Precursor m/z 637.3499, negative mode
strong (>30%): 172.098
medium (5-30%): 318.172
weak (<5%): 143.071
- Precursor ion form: [2M-H]-
- What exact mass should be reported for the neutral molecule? 319.1784
- Neutral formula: C18H25NO4
- Which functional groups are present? carboxylic acid; amide; benzene ring
- Structure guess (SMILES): Cc1ccc(CC(=O)NCC(C(=O)O)C2CCOCC2)cc1C
- What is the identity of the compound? 3-[2-(3,4-dimethylphenyl)acetamido]-2-(oxan-4-yl)propanoic acid
- Instrument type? Bruker timsTOF Pro 2
- Which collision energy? 60 eV
- CCS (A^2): 249.8
